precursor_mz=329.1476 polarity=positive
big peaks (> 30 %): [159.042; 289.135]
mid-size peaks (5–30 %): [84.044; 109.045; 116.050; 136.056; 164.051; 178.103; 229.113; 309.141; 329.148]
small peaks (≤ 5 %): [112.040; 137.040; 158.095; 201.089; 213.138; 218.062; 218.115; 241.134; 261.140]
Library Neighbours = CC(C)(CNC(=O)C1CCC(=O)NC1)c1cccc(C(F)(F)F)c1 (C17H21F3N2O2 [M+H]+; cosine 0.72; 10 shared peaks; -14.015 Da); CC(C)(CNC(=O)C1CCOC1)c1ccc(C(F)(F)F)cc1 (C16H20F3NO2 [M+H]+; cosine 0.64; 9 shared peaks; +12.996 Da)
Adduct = [M+H]+
Formula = C16H19F3N2O2
Fragments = 309.141 C16H19F2N2O2+; 289.135 C16H18FN2O2+; 84.044 C4H6NO+
Smiles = C1CC(C(=O)NCC(C)(C)c2cccc(C(F)(F)F)c2)NC1=O
Instrument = Bruker timsTOF Pro 2
Collision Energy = stepped 20/40/60 eV
Ccs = 169.9
